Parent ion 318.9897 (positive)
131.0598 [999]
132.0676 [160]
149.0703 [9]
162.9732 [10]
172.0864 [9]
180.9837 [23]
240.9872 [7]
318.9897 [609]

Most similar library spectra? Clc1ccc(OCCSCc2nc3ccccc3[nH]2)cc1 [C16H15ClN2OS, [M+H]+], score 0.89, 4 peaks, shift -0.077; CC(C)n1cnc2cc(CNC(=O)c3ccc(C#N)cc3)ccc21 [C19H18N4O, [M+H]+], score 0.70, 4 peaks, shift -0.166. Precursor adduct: [M+H]+. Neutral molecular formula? C14H11BrN2S. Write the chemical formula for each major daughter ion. 132.0676 C8H8N2+, 131.0598 C8H7N2+. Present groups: thioether, benzene ring, pyridine, imidazole, aryl bromide. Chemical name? 4-bromophenyl imidazo[1,2-a]pyridin-2-ylmethyl sulfide. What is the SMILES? Brc1ccc(SCc2cn3ccccc3n2)cc1. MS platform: Orbitrap ID-X. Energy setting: NCE 20%.
